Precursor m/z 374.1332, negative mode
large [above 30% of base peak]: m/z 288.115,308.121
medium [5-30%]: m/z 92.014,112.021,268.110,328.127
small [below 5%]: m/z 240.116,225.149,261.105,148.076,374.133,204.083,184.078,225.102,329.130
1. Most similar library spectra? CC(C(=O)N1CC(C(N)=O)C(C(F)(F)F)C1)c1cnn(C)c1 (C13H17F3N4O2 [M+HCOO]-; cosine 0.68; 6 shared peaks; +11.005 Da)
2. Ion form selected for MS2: [M+HCOO]-
3. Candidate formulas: C15H18F3N3O2 (-0.3 ppm), C10H19ClF3N7 (+2.3 ppm), C13H23F3NO3P (-5.4 ppm), C11H23NO10 (+8.5 ppm); 46 CHNOPSFCl formulas within 10 ppm
4. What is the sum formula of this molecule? C15H18F3N3O2
5. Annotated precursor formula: C16H19F3N3O4-
6. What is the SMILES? CNC(=O)c1ccc(CN2CC(C(N)=O)C(C(F)(F)F)C2)cc1
7. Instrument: Bruker timsTOF Pro 2
8. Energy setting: 20/40/60 eV combined
9. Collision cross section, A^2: 179.1
